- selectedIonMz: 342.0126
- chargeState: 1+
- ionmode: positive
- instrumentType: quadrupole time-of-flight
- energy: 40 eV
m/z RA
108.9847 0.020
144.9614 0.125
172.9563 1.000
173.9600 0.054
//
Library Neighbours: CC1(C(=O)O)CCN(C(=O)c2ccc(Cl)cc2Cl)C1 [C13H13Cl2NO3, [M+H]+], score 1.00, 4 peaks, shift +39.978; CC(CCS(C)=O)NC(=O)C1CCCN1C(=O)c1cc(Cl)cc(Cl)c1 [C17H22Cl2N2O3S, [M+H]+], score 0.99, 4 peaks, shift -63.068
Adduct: [M+H]+
Neutral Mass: 341.0044
Formula: C15H13Cl2NO2S
Precursor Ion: C15H14Cl2NO2S+
Rdbe: 9
Smiles: COc1cc(SC)ccc1NC(=O)c1c(Cl)cccc1Cl
